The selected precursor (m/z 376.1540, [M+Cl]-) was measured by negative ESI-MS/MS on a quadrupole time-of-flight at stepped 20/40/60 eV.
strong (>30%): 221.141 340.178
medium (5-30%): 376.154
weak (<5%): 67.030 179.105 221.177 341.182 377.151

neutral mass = 341.1852
formula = C18H23N5O2
fragments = 340.178 C18H22N5O2-, 221.141 C11H17N4O-
smiles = O=C(NCCn1cccn1)C1CCCN(C(=O)Nc2ccccc2)C1
name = N1-phenyl-N3-[2-(1H-pyrazol-1-yl)ethyl]piperidine-1,3-dicarboxamide
